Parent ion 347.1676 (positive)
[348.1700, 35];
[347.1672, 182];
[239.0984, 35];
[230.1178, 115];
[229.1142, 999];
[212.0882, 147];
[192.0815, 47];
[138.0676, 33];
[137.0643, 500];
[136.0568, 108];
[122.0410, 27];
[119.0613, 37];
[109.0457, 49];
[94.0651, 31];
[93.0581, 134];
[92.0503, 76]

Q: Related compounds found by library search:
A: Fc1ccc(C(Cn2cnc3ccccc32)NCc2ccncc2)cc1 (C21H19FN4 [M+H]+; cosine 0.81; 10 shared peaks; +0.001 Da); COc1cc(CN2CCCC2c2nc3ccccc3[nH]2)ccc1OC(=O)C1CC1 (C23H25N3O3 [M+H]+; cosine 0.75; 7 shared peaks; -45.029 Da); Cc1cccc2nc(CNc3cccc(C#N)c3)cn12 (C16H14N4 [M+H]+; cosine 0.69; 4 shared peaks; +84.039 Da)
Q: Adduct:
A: [M+H]+
Q: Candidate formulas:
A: C21H19FN4 (+2.7 ppm), C13H18N10O2 (-3.2 ppm), C17H24F2O5 (+3.3 ppm), C8H21F3N10S (-5.8 ppm), C16H28ClN2O2P (+7.6 ppm); 57 CHNOPSFCl formulas within 10 ppm
Q: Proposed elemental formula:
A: C21H19FN4
Q: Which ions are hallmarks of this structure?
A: 109.0457 = fluorobenzyl
Q: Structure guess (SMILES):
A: Fc1ccc(C(Cn2cnc3ccccc32)NCc2ccccn2)cc1
Q: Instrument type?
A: Bruker timsTOF Pro 2
Q: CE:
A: 20/40/60 eV combined
Q: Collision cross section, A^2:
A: 180.0
